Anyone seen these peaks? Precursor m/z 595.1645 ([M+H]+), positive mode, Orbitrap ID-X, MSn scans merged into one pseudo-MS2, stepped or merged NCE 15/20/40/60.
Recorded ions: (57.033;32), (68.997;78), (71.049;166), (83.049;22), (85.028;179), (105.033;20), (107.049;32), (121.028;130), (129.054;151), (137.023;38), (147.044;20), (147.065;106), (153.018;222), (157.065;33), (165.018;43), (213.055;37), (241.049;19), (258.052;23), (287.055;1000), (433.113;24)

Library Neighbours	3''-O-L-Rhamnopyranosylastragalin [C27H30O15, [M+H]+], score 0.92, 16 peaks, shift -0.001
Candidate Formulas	C26H25ClFN10O2P (0.0 ppm), C24H34Cl2FN4O6P (-0.8 ppm), C27H30O15 (-2.1 ppm), C28H25F3N8S2 (-3.9 ppm), C20H38Cl2FN6O3PS2 (+4.5 ppm); 453 CHNOPSFCl formulas within 5 ppm
Formula	C27H30O15
Fragments	287.055 C15H11O6+; 153.018 C7H5O4+; 85.028 C4H5O2+
Diagnostic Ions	153.018 = flavonoid A-ring RDA ion (1,3A+)
Np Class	Shikimates and Phenylpropanoids > Flavonoids > Flavonols
Name	Kaempferol-3-O-glucosyl(1-2)rhamnoside
Smiles	CC1OC(Oc2c(-c3ccc(O)cc3)oc3cc(O)cc(O)c3c2=O)C(OC2OC(CO)C(O)C(O)C2O)C(O)C1O
Reported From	Ginkgo biloba
